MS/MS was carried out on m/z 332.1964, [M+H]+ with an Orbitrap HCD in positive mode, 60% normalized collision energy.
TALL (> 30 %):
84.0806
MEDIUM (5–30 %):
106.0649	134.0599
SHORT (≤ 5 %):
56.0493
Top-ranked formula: C18H25N3O3. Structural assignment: C1CCC(C(=O)N2CCOCC2)N(C(=O)C(C)c2cccnc2)C1.
